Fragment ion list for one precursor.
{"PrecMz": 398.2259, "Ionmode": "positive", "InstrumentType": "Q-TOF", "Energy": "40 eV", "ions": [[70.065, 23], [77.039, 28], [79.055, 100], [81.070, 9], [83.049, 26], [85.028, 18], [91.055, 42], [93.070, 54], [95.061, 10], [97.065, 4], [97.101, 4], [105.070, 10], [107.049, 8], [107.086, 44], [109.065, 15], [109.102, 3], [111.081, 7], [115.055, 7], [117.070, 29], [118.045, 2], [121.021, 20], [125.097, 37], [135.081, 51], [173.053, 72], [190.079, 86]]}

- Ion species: [M+H]+
- Any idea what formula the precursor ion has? C20H30F2N3O3+
- Give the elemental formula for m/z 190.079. C7H10F2N3O+
- Which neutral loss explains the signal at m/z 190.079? C13H20O2
- Molecular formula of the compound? C20H29F2N3O3
- Unsaturation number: 7
- Resolved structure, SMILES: CC(C)(C)OC1CC(CC(=O)NC2(c3noc(C(F)F)n3)CCC2)C12CCC2
- Molecule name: 2-[3-(tert-butoxy)spiro[3.3]heptan-1-yl]-N-{1-[5-(difluoromethyl)-1,2,4-oxadiazol-3-yl]cyclobutyl}acetamide
